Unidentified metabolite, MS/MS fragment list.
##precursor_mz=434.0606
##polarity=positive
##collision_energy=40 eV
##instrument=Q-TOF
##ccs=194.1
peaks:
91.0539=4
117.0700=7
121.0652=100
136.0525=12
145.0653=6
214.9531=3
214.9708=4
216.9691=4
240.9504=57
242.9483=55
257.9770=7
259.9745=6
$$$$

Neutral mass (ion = [M+H]+): 434.0606 - 1.0073 = 433.0533 Da.
Elemental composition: C20H20BrNO5, +1.9 ppm, RDBE 11.
Assign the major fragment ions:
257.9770 C9H9BrNO3+, loss of C11H12O2
240.9504 C9H6BrO3+, loss of C11H15NO2
136.0525 C8H8O2+, loss of C12H13BrNO3
121.0652 C8H9O+, loss of C12H12BrNO4
117.0700 C9H9+, loss of C11H12BrNO5
Cleaved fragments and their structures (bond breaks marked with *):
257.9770 *NC(=O)c1cc(Br)c2c(c1)OCCO2
240.9504 *C(=O)c1cc(Br)c2c(c1)OCCO2
136.0525 *c1cc(*)c2c(c1)OCCO2
117.0700 *C(C)C(*)c1ccccc1
Our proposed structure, COC(=O)C(C)C(NC(=O)c1cc(Br)c2c(c1)OCCO2)c1ccccc1, matches the formula C20H20BrNO5.
